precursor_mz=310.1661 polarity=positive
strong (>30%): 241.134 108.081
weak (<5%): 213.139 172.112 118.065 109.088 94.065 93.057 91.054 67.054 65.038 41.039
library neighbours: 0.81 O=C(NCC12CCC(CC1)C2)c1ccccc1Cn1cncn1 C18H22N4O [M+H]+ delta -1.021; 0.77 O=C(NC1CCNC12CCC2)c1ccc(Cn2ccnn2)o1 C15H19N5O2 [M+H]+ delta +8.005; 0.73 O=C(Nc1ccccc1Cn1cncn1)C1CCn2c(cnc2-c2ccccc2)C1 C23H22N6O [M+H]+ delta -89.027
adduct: [M+H]+
formula: C17H19N5O
fragments: 241.134 C15H17N2O+, 118.065 C8H8N+, 108.081 C7H10N+
groups: amide, benzene ring
smiles: c1(C)ccc(C)n1CC(=O)Nc1ccc(Cn2cncn2)cc1
name: 2-(2,5-dimethyl-1H-pyrrol-1-yl)-N-[4-(1H-1,2,4-triazol-1-ylmethyl)phenyl]acetamide
instrument: Orbitrap ID-X, MSn scans merged into one pseudo-MS2
collision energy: merged NCE 20/30/40/60
